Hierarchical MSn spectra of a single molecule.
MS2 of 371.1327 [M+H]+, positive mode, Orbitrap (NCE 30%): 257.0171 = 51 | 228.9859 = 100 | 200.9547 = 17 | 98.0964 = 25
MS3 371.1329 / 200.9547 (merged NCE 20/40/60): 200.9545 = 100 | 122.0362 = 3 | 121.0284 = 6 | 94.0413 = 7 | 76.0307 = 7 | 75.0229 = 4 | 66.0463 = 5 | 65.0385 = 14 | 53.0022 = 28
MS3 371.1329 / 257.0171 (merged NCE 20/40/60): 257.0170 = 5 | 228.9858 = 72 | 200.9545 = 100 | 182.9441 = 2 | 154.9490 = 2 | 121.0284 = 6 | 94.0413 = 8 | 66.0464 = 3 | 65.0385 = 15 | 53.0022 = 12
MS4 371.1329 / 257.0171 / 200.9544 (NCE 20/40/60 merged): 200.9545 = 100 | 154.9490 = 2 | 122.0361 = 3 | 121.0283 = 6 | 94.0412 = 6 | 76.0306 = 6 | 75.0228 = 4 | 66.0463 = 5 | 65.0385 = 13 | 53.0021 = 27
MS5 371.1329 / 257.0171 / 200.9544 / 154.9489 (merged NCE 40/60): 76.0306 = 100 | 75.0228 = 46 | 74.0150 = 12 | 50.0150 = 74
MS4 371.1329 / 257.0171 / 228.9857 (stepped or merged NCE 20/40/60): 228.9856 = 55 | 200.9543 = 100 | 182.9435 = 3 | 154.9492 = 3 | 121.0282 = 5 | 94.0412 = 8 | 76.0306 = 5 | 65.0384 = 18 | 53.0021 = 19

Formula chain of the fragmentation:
C17H28BrN2O2+, minus C6H14N2 gives C11H14BrO2+, minus C4H8 gives C7H6BrO2+, minus CH2O2 gives C6H4Br+
C17H28BrN2O2+, minus C6H14N2 gives C11H14BrO2+, minus C2H4 gives C9H10BrO2+
Question: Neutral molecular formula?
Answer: C17H27BrN2O2
Question: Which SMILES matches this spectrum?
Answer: CCOc1cc(CNCC2CCNCC2)cc(Br)c1OCC
